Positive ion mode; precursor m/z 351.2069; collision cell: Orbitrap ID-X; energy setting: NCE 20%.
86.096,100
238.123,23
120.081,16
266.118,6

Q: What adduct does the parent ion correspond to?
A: [M+H]+
Q: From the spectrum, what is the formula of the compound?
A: C22H26N2O2
Q: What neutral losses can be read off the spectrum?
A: C5H11N (piperidine) to 266.118
Q: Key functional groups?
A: amide; benzene ring; piperidine
Q: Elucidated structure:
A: C1CCCN(C(=O)C(Cc2ccccc2)NC(=O)Cc2ccccc2)C1
